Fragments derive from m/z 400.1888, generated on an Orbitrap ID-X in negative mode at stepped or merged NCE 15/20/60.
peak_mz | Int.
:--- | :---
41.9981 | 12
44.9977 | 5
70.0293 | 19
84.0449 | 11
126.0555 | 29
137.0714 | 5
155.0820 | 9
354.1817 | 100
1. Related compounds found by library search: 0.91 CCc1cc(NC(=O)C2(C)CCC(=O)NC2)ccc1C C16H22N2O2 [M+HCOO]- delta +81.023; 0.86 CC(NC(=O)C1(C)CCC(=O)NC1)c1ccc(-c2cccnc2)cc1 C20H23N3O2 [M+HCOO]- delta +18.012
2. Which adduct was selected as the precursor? [M+HCOO]-
3. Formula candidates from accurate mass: C12H27ClFN7O2 (+2.0 ppm), C20H25N3O3 (+2.8 ppm), C18H27F2N3S (+3.4 ppm); 22 CHNOPSFCl formulas within 5 ppm
4. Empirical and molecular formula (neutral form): C20H25N3O3
5. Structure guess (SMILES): CC1(C(=O)NC2CC(=O)N(C3CC3c3ccccc3)C2)CCC(=O)NC1
